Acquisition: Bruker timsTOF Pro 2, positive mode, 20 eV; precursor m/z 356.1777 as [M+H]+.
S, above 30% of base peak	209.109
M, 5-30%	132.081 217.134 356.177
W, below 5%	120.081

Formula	C20H22FN3O2
Smiles	CC(C(=O)N1CCc2ccccc21)N(C)CC(=O)Nc1cccc(F)c1
